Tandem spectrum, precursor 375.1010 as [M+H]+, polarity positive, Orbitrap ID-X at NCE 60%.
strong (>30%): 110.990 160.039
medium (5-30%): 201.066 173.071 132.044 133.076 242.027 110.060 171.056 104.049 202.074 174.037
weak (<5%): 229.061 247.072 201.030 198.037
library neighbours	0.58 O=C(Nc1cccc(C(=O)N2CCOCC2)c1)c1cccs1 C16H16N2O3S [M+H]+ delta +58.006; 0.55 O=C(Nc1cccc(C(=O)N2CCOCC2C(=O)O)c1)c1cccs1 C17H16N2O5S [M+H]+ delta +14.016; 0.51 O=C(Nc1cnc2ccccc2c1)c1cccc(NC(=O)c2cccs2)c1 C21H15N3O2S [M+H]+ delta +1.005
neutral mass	374.0936
formula	C18H18N2O5S
fragments	201.066 C11H9N2O2+, 160.039 C9H6NO2+, 110.990 C5H3OS+
smiles	O=C(C1=C(O)C(=O)N(CCOCCO)C1c1ccccn1)c1cccs1
